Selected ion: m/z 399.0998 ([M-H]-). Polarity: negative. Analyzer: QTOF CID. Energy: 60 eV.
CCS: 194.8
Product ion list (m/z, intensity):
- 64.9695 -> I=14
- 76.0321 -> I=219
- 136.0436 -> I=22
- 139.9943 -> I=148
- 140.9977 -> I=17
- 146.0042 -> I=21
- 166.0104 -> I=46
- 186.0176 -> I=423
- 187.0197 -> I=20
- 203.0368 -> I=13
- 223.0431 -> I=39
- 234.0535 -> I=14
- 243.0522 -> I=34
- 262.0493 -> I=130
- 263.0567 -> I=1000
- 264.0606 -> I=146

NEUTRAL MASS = 400.1068
FORMULA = C18H19F3N2O3S
RDBE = 9
SMILES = CCN(CC)S(=O)(=O)c1ccc(C(=O)Nc2cccc(C(F)(F)F)c2)cc1
